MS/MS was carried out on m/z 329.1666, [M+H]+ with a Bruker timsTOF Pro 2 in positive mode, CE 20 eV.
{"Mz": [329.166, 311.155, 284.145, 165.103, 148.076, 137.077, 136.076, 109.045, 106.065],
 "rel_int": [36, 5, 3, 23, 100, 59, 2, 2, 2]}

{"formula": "C19H21FN2O2", "smiles": "CC(=O)Nc1cccc(CNC(=O)C(C)(C)c2ccccc2F)c1"}
